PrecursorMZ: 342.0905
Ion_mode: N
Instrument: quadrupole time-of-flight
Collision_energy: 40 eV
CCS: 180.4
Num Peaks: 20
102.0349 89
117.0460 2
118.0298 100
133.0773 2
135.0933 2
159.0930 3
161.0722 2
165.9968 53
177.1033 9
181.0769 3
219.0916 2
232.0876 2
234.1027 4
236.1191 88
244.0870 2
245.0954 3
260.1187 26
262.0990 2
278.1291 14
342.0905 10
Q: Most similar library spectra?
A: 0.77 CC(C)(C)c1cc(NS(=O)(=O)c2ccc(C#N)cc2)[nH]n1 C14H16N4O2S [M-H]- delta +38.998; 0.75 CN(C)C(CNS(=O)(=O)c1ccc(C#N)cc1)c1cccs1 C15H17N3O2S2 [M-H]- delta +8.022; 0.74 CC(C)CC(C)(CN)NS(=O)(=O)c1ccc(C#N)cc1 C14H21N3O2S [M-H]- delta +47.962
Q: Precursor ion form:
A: [M-H]-
Q: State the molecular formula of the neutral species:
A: C17H17N3O3S
Q: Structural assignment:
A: CC(=O)Nc1c(C)ccc(NS(=O)(=O)c2ccc(C#N)cc2)c1C
